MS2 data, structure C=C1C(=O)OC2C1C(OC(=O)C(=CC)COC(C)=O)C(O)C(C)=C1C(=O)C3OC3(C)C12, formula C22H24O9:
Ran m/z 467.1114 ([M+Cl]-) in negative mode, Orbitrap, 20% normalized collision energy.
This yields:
Intense (> 30 %): m/z 229.0858
Moderate (5–30 %): m/z 97.0292 201.0914 273.0754
Faint (≤ 5 %): m/z 59.0135 187.0757 211.0756
